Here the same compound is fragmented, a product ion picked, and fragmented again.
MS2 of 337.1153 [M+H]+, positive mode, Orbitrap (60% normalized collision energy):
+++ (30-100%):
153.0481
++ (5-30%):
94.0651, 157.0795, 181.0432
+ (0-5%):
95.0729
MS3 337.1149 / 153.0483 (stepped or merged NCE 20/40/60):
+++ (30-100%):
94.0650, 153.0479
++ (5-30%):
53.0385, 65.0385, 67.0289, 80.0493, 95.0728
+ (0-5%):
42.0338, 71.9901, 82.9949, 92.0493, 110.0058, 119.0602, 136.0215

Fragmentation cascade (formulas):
C15H21N4OS2+, minus C8H12N2OS gives C7H9N2S+
1. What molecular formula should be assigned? C15H20N4OS2
2. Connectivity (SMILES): Cc1cc(C)nc(SCC(=O)Nc2nc(C(C)(C)C)cs2)n1
